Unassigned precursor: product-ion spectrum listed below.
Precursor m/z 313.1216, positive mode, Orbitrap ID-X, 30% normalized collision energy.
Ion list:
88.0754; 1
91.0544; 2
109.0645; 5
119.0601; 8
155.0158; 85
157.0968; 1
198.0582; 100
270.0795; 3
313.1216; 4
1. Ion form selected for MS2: [M+H]+
2. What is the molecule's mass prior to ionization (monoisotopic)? 312.1144
3. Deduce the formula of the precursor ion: C14H21N2O4S+
4. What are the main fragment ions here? 198.0582 C9H12NO2S+; 155.0158 C7H7O2S+; 119.0601 C7H7N2+
5. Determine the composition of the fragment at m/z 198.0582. C9H12NO2S+
6. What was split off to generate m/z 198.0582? C5H9NO2
7. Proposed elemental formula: C14H20N2O4S
8. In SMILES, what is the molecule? Cc1ccc(S(=O)(=O)N(C)CC(=O)N2CCOCC2)cc1
